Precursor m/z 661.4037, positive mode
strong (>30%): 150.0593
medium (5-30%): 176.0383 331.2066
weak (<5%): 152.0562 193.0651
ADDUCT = [2M+H]+
FORMULA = C16H30N2O3S
GROUPS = sulfone; urea; pyrrolidine
SMILES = CCC1(CC)CCC(NC(=O)N2CCC(S(C)(=O)=O)C2)CC1
INSTRUMENT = Bruker timsTOF Pro 2
COLLISION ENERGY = 60 eV
CCS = 263.1
